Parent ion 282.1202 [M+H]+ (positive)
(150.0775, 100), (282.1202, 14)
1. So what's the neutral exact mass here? 281.1124
2. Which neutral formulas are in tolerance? C11H15N5O4 (+1.8 ppm), C9H17F2N5OS (+2.6 ppm), C11H23NO3S2 (+3.5 ppm), C9H20N3O5P (-4.0 ppm), C10H20ClN3O4 (-4.7 ppm); 9 CHNOPSFCl formulas within 5 ppm
3. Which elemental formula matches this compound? C11H15N5O4
4. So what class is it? Nucleosides, nucleotides, and analogues / Purine nucleosides
5. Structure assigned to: N6-Methyladenosine
6. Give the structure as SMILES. CNc1ncnc2c1ncn2C1OC(CO)C(O)C1O
7. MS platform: Orbitrap ID-X
8. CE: 20% (normalized)
